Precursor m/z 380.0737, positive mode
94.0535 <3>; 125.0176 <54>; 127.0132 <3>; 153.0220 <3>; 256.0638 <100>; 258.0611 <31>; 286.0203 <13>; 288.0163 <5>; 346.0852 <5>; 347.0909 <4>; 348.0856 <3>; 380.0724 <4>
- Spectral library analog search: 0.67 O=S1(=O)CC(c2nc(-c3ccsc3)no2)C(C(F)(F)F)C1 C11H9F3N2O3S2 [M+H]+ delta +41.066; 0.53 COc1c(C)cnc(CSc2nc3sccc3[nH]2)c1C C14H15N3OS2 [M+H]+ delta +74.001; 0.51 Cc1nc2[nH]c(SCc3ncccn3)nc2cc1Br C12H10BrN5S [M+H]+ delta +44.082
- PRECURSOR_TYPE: [M+H]+
- Monoisotopic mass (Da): 379.0658
- Give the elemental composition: C19H14ClN5S
- 2D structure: Clc1ccc(-c2nnc(SCc3ncccn3)n2-c2ccccc2)cc1
- Name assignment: 2-({[5-(4-chlorophenyl)-4-phenyl-4H-1,2,4-triazol-3-yl]sulfanyl}methyl)pyrimidine
- Which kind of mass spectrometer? Bruker timsTOF Pro 2
- Collision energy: 40 eV
- CCS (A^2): 187.6
